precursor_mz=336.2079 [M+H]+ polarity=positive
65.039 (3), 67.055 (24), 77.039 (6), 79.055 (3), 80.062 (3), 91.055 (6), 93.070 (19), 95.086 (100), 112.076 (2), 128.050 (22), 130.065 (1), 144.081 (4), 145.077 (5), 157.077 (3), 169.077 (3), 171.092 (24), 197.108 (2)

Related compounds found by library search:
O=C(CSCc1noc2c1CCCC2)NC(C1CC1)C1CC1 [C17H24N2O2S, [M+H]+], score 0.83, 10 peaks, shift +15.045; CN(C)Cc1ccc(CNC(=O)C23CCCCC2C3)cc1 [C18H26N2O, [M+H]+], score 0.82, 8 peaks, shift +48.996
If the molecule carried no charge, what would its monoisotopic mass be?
335.1998
Formulas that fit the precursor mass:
C19H30NO2P (-2.4 ppm), C21H25N3O (+2.6 ppm), C17H31ClFNO2 (-6.3 ppm), C16H25F4N3 (+6.5 ppm); 19 CHNOPSFCl formulas within 10 ppm
So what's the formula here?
C21H25N3O
Parent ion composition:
C21H26N3O+
What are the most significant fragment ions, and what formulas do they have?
171.092 C11H11N2+, 128.050 C9H6N+, 95.086 C7H11+, 93.070 C7H9+, 67.055 C5H7+
m/z 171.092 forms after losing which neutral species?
C10H15NO
Peaks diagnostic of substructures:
77.039 = phenyl
In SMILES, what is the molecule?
CC1(C(=O)N2CCN(c3ccc4ccccc4n3)CC2)CC=CCC1
Which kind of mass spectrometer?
Bruker timsTOF Pro 2
Collision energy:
60 eV
CCS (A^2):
179.6
